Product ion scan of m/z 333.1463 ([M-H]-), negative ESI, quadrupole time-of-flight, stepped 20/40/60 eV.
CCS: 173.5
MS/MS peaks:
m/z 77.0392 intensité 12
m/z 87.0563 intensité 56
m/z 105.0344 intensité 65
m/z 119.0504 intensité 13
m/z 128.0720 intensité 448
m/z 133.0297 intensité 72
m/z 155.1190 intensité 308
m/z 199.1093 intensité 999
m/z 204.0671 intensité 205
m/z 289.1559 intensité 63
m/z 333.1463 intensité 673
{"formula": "C17H22N2O5", "fragments": "204.0671 C11H10NO3-, 199.1093 C9H15N2O3-, 155.1190 C8H15N2O-, 133.0297 C8H5O2-, 128.0720 C6H10NO2-", "rdbe": "8", "smiles": "CN(CC(=O)N1CCCC(C(=O)O)C1)C(=O)Cc1ccc(O)cc1"}
